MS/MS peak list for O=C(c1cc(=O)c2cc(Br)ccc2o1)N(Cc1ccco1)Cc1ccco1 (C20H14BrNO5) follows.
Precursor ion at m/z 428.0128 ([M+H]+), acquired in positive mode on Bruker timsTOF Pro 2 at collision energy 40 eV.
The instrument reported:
| m/z | rel. int. |
|---|---|
| 81.034 | 999 |
| 96.044 | 84 |
| 224.955 | 177 |
| 225.949 | 46 |
